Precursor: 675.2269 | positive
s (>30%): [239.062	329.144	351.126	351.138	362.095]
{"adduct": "[2M+Na]+", "formula": "C17H15FN4O2", "smiles": "O=C(c1cccc2nn[nH]c12)N1CCC(Oc2cccc(F)c2)C1", "instrument": "Bruker timsTOF Pro 2", "collision_energy": "stepped 20/40/60 eV", "ccs": "240.2"}
